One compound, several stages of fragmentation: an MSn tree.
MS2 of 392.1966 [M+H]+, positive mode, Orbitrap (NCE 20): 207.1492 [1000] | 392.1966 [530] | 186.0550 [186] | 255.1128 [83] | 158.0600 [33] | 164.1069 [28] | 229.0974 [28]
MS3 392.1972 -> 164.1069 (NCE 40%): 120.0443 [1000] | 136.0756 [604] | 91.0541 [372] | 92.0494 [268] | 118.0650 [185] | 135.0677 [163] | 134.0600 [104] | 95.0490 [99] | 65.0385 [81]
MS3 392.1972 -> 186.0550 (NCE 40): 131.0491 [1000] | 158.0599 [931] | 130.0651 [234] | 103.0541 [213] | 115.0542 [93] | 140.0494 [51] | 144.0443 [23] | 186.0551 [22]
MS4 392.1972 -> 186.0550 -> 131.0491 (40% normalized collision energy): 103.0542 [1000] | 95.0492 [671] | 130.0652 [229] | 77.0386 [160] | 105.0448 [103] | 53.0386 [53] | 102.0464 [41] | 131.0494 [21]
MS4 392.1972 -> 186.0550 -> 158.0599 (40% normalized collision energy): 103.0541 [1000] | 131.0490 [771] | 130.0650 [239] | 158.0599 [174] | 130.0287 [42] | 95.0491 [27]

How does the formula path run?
C23H26N3O3+ -(C13H12N2O2)-> C10H14NO+
C23H26N3O3+ -(C12H18N2O)-> C11H8NO2+ -(C2HNO)-> C9H7O+
C23H26N3O3+ -(C12H18N2O)-> C11H8NO2+ -(CO)-> C10H8NO+
- What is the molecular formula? C23H25N3O3
- Any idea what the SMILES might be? c1(CC(=O)N2CCN(c3ccccc3OCC)CC2)cc2ccccc2c(=O)[nH]1
